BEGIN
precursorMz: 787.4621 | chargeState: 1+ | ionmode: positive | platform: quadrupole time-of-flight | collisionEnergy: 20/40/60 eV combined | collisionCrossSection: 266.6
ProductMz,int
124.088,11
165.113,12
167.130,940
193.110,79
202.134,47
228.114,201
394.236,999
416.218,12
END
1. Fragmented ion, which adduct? [2M+H]+
2. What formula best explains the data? C21H27N7O
3. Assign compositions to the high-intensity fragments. 394.236 C21H28N7O+, 228.114 C13H14N3O+, 202.134 C12H16N3+, 193.110 C9H13N4O+, 167.130 C8H15N4+
4. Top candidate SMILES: CCc1c(NC(=O)N2CCN(c3cc(C)[nH]n3)CC2)cnn1-c1cccc(C)c1
5. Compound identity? N-[5-ethyl-1-(3-methylphenyl)-1H-pyrazol-4-yl]-4-(5-methyl-1H-pyrazol-3-yl)piperazine-1-carboxamide
